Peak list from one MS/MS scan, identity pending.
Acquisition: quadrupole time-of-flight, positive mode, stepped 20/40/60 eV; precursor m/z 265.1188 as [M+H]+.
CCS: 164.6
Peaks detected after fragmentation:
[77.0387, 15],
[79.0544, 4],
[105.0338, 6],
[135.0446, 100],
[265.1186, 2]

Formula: C13H16N2O4
Compound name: N-[(1,3-dioxaindan-5-yl)methyl]morpholine-2-carboxamide
Connectivity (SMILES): O=C(NCc1ccc2c(c1)OCO2)C1CNCCO1
